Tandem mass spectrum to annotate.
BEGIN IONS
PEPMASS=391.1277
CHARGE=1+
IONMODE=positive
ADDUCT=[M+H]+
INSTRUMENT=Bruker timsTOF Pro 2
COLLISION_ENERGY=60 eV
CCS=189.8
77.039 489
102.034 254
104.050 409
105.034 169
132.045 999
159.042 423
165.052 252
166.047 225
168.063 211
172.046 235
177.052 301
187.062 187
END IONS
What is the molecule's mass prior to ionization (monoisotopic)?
390.1191
Provide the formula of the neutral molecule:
C20H17F3N2O3
2D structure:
O=C(Cc1noc2ccccc12)N1CCOC(c2cccc(C(F)(F)F)c2)C1
